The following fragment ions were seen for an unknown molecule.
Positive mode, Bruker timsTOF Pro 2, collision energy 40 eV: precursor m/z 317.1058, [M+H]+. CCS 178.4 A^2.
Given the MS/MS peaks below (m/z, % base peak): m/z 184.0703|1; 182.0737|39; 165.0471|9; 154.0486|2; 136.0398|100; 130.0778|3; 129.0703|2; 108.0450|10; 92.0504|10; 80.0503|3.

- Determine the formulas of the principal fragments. 182.0737 C10H13ClN+; 165.0471 C10H10Cl+; 136.0398 C7H6NO2+; 108.0450 C6H6NO+; 92.0504 C6H6N+
- Formula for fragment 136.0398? C7H6NO2+
- Formula: C17H17ClN2O2
- Substructures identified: amide; benzene ring; pyridine; pyrrolidine; aryl chloride
- Compound: 3-[3-(3-chlorophenyl)pyrrolidine-1-carbonyl]-5-methylpyridin-4-ol
- Top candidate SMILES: Cc1cncc(C(=O)N2CCC(c3cccc(Cl)c3)C2)c1O
